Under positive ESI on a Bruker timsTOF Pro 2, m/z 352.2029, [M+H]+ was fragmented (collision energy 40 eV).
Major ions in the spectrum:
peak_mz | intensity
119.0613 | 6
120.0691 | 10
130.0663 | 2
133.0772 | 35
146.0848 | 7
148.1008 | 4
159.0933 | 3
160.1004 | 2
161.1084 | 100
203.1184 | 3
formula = C21H25N3O2
groups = amide; aniline nitrogen; benzene ring
smiles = CC(=O)N1CCCN(CC(=O)Nc2ccc(C)c(C)c2)c2ccccc21
name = 2-(5-acetyl-2,3,4,5-tetrahydro-1H-1,5-benzodiazepin-1-yl)-N-(3,4-dimethylphenyl)acetamide
